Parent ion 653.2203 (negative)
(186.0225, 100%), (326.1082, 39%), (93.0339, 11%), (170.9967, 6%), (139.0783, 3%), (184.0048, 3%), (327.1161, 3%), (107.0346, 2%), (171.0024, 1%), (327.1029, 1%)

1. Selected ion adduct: [2M-H]-
2. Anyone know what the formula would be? C15H21NO5S
3. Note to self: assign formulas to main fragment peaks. 186.0225 C7H8NO3S-, 93.0339 C6H5O-
4. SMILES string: COc1ccc(S(=O)(=O)NCC2CCC(C(=O)O)CC2)cc1
5. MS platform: Bruker timsTOF Pro 2
6. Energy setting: 60 eV
7. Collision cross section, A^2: 244.7
